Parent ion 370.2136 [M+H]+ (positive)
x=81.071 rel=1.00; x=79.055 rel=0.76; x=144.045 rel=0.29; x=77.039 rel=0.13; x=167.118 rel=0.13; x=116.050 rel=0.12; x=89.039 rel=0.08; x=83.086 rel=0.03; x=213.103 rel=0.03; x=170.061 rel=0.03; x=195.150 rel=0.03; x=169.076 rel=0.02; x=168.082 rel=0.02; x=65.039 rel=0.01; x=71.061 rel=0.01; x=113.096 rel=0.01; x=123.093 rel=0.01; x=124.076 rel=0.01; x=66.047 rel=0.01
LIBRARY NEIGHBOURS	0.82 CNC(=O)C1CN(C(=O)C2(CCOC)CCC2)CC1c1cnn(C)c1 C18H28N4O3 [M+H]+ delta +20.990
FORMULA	C21H27N3O3
FRAGMENTS	144.045 C9H6NO+; 81.071 C6H9+; 79.055 C6H7+
GROUPS	amide, methoxy, benzene ring, indole, piperazine
SMILES	COCCC1(C(=O)N2CCN(C(=O)c3cc4ccccc4[nH]3)CC2)CCC1
INSTRUMENT	Bruker timsTOF Pro 2
COLLISION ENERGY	60 eV
CCS	190.5
